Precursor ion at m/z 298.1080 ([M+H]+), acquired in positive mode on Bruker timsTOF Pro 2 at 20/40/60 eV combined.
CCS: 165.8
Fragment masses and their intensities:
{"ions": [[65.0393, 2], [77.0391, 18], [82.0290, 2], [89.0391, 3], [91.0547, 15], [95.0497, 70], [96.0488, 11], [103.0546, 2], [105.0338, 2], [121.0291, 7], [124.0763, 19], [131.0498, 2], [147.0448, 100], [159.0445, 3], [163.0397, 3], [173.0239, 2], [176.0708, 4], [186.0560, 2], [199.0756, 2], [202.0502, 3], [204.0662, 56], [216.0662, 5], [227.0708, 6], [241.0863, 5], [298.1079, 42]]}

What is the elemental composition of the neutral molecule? C17H15NO4. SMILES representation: Cc1ccc(CN(C)C(=O)c2cc(=O)c3ccccc3o2)o1. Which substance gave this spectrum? N-methyl-N-[(5-methylfuran-2-yl)methyl]-4-oxo-4H-chromene-2-carboxamide.
